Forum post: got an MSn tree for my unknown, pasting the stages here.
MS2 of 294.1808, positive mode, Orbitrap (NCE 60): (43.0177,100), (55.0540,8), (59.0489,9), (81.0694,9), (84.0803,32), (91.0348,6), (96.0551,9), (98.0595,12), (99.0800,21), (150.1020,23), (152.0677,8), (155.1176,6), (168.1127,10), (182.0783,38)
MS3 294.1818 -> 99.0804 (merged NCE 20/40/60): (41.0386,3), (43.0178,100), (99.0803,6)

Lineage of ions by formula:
C15H24N3O3+ -(C9H13N3O2)-> C6H11O+
Precursor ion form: [M+H]+
Molecular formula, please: C15H23N3O3
Canonical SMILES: c1(C2CCCOC2)cc(NC(=O)C2OC(C)CC2C)n[nH]1
